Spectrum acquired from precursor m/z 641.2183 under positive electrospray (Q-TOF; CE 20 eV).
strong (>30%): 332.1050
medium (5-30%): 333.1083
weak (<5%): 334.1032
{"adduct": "[2M+Na]+", "formula": "C14H19N3O3S"}
